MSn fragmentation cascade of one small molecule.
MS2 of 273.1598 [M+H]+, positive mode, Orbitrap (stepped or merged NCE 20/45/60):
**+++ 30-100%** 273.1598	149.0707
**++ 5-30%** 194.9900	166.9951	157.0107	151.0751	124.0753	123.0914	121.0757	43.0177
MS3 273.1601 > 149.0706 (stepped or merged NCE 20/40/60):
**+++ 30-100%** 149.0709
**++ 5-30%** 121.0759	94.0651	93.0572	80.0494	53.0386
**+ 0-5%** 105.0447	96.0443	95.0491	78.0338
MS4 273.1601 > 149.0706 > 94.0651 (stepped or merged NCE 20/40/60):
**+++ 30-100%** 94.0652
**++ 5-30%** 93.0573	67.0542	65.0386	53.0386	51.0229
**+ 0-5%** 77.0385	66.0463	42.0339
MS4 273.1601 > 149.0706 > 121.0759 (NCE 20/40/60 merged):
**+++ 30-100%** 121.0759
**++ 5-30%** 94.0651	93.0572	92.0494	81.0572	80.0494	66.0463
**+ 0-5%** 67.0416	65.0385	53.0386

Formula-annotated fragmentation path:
C16H21N2O2+ -(C8H12O)-> C8H9N2O+ -(C2HNO)-> C6H8N+
C16H21N2O2+ -(C8H12O)-> C8H9N2O+ -(CO)-> C7H9N2+
FORMULA: C16H20N2O2
SMILES: Cc1ccc(NC(=O)c2cc(C(C)C)oc2C)c(C)n1
